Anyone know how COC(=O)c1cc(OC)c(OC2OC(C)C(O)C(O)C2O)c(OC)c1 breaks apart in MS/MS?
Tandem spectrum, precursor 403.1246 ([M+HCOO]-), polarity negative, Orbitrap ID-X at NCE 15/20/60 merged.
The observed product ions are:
S (>30%): [44.9978]
M (5-30%): [181.0137, 211.0606]
W (<5%): [196.0371]
